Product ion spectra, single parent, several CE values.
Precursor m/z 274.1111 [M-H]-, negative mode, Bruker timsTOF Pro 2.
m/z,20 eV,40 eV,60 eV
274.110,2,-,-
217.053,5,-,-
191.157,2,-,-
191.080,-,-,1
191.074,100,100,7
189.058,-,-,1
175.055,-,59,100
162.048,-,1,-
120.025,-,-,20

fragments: 191.074 C9H8FN4-
formula: C13H14FN5O
smiles: O=C(NCc1nc(-c2ccc(F)cc2)n[nH]1)NC1CC1
